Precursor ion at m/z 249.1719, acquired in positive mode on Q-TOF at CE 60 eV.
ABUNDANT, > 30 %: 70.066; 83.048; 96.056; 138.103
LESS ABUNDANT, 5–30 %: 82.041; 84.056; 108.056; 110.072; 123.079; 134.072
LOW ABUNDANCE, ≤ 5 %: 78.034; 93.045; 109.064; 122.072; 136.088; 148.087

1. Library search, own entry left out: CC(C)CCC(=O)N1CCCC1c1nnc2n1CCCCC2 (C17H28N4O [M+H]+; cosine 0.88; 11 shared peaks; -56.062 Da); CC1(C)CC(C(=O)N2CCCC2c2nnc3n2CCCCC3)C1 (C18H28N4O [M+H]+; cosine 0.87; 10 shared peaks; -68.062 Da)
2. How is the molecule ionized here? [M+H]+
3. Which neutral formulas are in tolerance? C13H20N4O (+3.7 ppm), C12H25ClN2O (-3.7 ppm), C13H28S2 (+5.6 ppm), C12H24O5 (+9.1 ppm), C10H24N4OS (-9.9 ppm); 7 CHNOPSFCl formulas within 10 ppm
4. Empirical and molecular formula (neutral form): C13H20N4O
5. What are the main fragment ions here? 138.103 C7H12N3+, 96.056 C4H6N3+, 83.048 C5H7O+
6. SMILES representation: CC(=O)N1CCCC1c1nnc2n1CCCCC2
